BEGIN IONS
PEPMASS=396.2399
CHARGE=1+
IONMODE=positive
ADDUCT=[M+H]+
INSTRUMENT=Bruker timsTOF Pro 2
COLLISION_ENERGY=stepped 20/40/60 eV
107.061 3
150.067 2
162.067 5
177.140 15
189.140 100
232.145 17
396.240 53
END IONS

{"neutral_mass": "395.2321", "precursor_ion": "C22H30N5O2+", "fragments": "232.145 C13H18N3O+; 189.140 C12H17N2+; 177.140 C11H17N2+", "formula": "C22H29N5O2", "rdbe": "11", "groups": "aniline nitrogen; urea; pyridine; pyrrolidine", "smiles": "O=C(NCc1ccc(N2CCCCCC2)nc1)N1CCC(Oc2cccnc2)C1"}
